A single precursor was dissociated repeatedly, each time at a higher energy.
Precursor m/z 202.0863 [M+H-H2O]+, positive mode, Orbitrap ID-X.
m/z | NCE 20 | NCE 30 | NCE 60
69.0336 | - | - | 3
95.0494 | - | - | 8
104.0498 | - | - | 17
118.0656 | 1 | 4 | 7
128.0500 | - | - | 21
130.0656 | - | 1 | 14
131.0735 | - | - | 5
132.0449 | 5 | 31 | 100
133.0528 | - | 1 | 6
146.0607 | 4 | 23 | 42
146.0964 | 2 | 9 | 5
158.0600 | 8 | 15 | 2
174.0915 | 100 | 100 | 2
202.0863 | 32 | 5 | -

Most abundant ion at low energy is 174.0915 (C11H12NO+); at high energy it is 132.0449 (C8H6NO+).
Fragments: 174.0915 C11H12NO+, 158.0600 C10H8NO+, 146.0607 C9H8NO+, 132.0449 C8H6NO+, 130.0656 C9H8N+, 128.0500 C9H6N+, 104.0498 C7H6N+
Formula: C12H13NO3
Smiles: O=C(O)CCC1Cc2ccccc2NC1=O
